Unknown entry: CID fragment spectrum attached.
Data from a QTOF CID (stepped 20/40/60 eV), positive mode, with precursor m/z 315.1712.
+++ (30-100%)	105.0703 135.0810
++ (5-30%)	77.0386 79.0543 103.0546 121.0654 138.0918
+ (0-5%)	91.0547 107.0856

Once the [M+H]+ adduct is accounted for, M = 315.1712 - 1.0073 = 314.1639 Da.
Exam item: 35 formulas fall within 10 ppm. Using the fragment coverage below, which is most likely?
C11H22N8OS +0.6 ppm, 100%
C15H23FN2O4 -0.8 ppm, 100%
C18H22N2O3 +2.8 ppm, 100%
C13H23ClN6O +5.5 ppm, 100%
C12H23N6O2P +6.1 ppm, 100%
Tied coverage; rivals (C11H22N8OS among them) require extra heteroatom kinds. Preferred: C18H22N2O3, +2.8 ppm, RDBE 9.
Peak-by-peak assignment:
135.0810 C9H11O+, loss of C9H12N2O2
121.0654 C8H9O+, loss of C10H14N2O2
105.0703 C8H9+, loss of C10H14N2O3
103.0546 C8H7+, loss of C10H16N2O3
77.0386 C6H5+, loss of C12H18N2O3; phenyl
Likely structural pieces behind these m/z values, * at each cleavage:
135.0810 *Cc1ccc(C)cc1OC
77.0386 *c1ccccc1
Everything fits COc1cc(C)ccc1CNC(=O)NC(CO)c1ccccc1, a C18H22N2O3 molecule.
